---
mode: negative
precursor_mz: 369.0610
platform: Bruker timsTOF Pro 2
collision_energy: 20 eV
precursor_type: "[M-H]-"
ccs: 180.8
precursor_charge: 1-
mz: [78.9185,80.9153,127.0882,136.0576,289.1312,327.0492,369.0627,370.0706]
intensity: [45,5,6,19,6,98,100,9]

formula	C16H20BrFN2O2
fragments	327.0492 C14H17BrFN2O-; 136.0576 C8H7FN-; 78.9185 Br-
neutral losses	C2H2O (ketene) to 327.0492
diagnostic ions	78.9185 = bromide
smiles	CC(=O)N1CCCC(C(=O)NCCc2ccc(F)c(Br)c2)C1
name	1-acetyl-N-[2-(3-bromo-4-fluorophenyl)ethyl]piperidine-3-carboxamide
